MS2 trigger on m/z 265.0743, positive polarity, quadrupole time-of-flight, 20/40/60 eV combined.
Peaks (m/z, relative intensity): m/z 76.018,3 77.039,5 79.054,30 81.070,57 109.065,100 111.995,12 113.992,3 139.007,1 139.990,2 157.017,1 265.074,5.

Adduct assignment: [M+H-CH3OH]+. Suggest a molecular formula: C14H17ClN2O3. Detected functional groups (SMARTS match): ester; amide; methoxy; pyridine; aryl chloride. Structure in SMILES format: COC(=O)C1CCCCC1NC(=O)c1ccc(Cl)cn1. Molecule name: methyl 2-(5-chloropyridine-2-amido)cyclohexane-1-carboxylate.
